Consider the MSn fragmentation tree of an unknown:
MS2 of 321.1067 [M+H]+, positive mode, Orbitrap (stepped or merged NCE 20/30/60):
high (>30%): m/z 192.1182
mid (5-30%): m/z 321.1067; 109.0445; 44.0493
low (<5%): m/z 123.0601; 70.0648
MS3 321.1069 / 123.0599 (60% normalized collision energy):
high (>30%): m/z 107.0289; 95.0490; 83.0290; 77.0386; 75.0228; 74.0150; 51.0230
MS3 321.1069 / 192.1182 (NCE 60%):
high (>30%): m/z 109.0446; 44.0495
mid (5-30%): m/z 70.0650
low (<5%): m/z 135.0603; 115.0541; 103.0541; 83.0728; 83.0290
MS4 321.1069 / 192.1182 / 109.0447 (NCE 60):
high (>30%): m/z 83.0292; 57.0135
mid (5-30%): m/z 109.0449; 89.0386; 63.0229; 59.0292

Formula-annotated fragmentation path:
C16H18FN2O2S+, minus C8H10N2O2S gives C8H8F+
C16H18FN2O2S+, minus C4H3NO2S gives C12H15FN+, minus C5H9N gives C7H6F+
Question: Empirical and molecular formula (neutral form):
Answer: C16H17FN2O2S
Question: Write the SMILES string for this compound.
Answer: O=C(O)c1csc(CN2CCCC2Cc2ccc(F)cc2)n1
